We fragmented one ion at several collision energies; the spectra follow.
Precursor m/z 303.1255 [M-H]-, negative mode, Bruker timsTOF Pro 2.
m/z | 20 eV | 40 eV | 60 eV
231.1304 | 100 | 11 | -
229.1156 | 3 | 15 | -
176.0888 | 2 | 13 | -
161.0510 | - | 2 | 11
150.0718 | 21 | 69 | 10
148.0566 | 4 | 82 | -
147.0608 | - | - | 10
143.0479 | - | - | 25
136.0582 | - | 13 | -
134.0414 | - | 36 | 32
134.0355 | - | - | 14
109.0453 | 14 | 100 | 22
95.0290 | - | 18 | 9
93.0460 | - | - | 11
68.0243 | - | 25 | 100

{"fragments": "176.0888 C11H11FN-, 150.0718 C9H9FN-, 148.0566 C9H7FN-, 136.0582 C8H7FN-, 134.0414 C8H5FN-, 109.0453 C7H6F-, 95.0290 C6H4F-, 93.0460 C5H5N2-", "formula": "C15H17FN4O2", "smiles": "O=C(O)C(c1ccc(F)cc1)N1CCCC(n2ccnn2)C1"}
